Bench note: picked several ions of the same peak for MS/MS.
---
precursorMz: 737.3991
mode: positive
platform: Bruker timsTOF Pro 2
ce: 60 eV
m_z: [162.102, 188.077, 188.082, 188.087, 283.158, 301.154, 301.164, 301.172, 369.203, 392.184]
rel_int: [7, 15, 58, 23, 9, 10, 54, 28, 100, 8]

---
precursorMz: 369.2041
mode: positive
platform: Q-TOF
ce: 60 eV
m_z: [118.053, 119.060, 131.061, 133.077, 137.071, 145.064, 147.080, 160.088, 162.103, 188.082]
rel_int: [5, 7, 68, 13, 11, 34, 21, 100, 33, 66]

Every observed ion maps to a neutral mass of 368.1959 from 737.3991 as [2M+H]+; 368.1968 from 369.2041 as [M+H]+.
Neutral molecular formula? C19H24N6O2. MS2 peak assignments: from the [2M+H]+ precursor, 369.203 C19H25N6O2+, 188.082 C10H10N3O+, 162.102 C9H12N3+. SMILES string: CN(C)c1nc2cc(C(=O)NC3CC(Cn4ccnc4)CC3O)ccc2[nH]1.
